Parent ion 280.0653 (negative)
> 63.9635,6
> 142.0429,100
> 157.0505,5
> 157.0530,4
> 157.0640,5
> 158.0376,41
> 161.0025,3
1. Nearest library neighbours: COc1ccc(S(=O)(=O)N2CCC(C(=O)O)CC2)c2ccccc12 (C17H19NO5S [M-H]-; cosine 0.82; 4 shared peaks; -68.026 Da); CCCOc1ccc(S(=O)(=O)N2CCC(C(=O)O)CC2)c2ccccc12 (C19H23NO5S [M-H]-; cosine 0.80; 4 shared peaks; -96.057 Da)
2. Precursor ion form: [M-H]-
3. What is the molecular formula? C13H15NO4S
4. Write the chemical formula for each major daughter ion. 157.0640 C11H9O-; 142.0429 C10H6O-; 63.9635 O2S-
5. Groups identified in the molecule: alcohol, methoxy, sulfonamide, benzene ring
6. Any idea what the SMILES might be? COc1ccc2cc(S(=O)(=O)NCCO)ccc2c1
7. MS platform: Bruker timsTOF Pro 2
8. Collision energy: 60 eV
9. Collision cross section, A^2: 175.7
